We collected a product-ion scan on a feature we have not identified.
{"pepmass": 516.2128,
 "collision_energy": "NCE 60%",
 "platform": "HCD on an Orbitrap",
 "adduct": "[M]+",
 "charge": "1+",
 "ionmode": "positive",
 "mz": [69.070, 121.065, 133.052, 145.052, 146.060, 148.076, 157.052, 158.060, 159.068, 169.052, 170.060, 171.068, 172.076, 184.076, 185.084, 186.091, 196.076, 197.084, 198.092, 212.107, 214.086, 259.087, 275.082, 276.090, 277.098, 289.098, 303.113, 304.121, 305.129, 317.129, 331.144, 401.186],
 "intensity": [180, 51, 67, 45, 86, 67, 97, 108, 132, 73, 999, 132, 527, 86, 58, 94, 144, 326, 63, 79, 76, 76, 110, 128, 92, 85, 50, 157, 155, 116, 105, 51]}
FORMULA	C29H30N3O6+
SMILES	CCN1C(=CC=Cc2oc3ccccc3[n+]2CCCCCC(=O)ON2C(=O)CCC2=O)Oc2ccccc21
NAME	CY2-SE
